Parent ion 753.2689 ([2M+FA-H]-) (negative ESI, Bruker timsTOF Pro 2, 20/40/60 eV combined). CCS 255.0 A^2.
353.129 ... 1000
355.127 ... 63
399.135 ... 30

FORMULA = C15H22N4O4S
